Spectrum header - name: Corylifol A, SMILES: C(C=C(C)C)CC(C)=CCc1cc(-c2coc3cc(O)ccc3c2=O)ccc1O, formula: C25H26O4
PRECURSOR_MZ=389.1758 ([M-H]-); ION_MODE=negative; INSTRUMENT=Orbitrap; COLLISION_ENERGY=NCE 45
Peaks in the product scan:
> 265.0494;1000
> 266.0574;22
> 277.0493;515
> 291.0650;55
> 303.1013;119
> 305.0804;70
> 319.0959;36
> 320.1038;36
> 389.1739;91
